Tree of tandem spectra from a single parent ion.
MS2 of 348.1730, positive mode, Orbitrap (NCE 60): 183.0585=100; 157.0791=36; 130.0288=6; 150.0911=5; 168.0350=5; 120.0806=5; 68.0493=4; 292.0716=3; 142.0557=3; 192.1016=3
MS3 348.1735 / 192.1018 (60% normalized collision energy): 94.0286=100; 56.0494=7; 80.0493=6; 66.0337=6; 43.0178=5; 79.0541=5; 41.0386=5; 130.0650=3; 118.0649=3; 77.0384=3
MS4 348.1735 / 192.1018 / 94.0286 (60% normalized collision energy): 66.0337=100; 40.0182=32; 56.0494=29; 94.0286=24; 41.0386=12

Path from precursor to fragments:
C18H26N3O2S+, minus C7H12N2S gives C11H14NO2+
1. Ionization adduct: [M+H]+
2. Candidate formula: C18H25N3O2S
3. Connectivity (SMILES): CC(C)(C)c1csc(NC(=O)CC2(n3cccc3)CCOCC2)n1
